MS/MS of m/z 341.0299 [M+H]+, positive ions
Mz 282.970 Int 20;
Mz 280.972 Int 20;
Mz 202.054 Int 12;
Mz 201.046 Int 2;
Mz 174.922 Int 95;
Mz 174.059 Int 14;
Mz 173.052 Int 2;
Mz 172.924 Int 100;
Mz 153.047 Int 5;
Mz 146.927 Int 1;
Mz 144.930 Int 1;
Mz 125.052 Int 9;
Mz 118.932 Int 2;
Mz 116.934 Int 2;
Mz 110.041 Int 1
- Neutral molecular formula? C14H14BrFN2O2
- Which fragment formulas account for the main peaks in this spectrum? 280.972 C11H7BrFN2O+, 174.059 C10H7FN2+, 172.924 C5H2BrO2+
- Does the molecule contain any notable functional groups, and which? amide, aniline nitrogen, benzene ring, furan, aryl fluoride, aryl bromide
- Assigned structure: CC(C)Nc1cc(F)ccc1NC(=O)c1occc1Br
- Which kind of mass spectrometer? Bruker timsTOF Pro 2
- Which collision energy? 40 eV
- CCS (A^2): 164.8
